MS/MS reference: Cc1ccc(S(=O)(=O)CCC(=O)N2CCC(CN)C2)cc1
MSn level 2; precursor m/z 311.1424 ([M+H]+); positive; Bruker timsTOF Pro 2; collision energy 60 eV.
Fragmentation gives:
(160.0762, 882); (139.0208, 536);
(132.0452, 260); (111.0259, 484);
(101.1077, 280); (91.0542, 831);
(84.0811, 1000); (77.0382, 518)
